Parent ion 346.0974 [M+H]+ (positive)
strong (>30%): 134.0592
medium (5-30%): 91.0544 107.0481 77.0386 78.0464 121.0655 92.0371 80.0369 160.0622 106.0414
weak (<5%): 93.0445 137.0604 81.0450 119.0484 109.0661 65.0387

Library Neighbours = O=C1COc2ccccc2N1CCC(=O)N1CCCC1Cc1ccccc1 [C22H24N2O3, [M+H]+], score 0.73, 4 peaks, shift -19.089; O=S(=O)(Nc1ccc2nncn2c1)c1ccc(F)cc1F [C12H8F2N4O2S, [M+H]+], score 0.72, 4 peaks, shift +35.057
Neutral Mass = 345.0896
Candidate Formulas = C15H15N5O3S (+1.6 ppm), C7H16F5N5O3S (+2.1 ppm), C10H15F4N5O2S (+5.4 ppm), C10H18F6NO3P (-7.9 ppm), C11H19Cl2F2N5O (-9.7 ppm); 87 CHNOPSFCl formulas within 10 ppm
Formula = C15H15N5O3S
Groups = methoxy, sulfonamide, benzene ring, pyridine
Smiles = COc1ccc(S(=O)(=O)Nc2cccnc2-n2cncn2)c(C)c1
Name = 4-methoxy-2-methyl-N-[2-(1H-1,2,4-triazol-1-yl)pyridin-3-yl]benzene-1-sulfonamide
Instrument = Bruker timsTOF Pro 2
Collision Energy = 60 eV
Ccs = 177.1
